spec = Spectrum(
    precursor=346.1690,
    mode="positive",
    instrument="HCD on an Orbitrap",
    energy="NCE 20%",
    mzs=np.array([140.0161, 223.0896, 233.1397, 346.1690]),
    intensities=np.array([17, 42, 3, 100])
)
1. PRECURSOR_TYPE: [M+H]+
2. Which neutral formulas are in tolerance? C15H25FN3O3P (-0.1 ppm), C17H23N5OS (-1.8 ppm), C11H22F3N5O4 (-1.9 ppm), C9H22ClF2N9O (+3.9 ppm), C17H20FN5O2 (+4.7 ppm); 21 CHNOPSFCl formulas within 5 ppm
3. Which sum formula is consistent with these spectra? C17H23N5OS
4. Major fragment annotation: 233.1397 C12H17N4O+; 223.0896 C11H15N2OS+; 140.0161 C6H6NOS+
5. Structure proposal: Cc1cnc(N(C)C2CCCN(C(=O)c3sc(C)nc3C)C2)nc1
